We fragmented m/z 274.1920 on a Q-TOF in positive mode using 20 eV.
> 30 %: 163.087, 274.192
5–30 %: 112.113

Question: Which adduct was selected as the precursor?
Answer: [M+H]+
Question: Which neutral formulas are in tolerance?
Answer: C13H24FN3O2 (-1.9 ppm), C16H23N3O (+2.2 ppm), C14H28NO2P (-3.8 ppm), C15H28ClNO (-4.5 ppm), C9H20FN9 (+7.9 ppm); 6 CHNOPSFCl formulas within 10 ppm
Question: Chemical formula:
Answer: C16H23N3O
Question: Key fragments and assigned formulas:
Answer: 163.087 C9H11N2O+; 112.113 C7H14N+
Question: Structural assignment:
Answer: CC(C)c1ccc(NC(=O)N2CC(C3CCC3)C2)cn1
